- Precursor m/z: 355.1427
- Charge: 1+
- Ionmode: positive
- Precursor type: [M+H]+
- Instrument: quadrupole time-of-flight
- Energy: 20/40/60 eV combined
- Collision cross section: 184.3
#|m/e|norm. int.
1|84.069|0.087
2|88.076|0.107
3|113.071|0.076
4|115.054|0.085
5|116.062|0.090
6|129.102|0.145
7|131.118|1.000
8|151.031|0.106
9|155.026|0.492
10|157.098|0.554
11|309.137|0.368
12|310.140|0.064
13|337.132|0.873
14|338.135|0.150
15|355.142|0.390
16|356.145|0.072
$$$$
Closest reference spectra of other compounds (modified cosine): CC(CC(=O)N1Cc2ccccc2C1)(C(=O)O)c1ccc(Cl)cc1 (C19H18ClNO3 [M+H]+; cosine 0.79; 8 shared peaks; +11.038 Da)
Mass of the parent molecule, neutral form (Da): 354.1346
Formula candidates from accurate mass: C17H23ClN2O4 (+2.2 ppm), C15H25ClF2N2OS (+2.8 ppm), C11H18N10O2S (+5.5 ppm); 77 CHNOPSFCl formulas within 10 ppm
Give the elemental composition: C17H23ClN2O4
Structure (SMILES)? CC(CC(=O)N1CCN(CCO)CC1)(C(=O)O)c1ccc(Cl)cc1
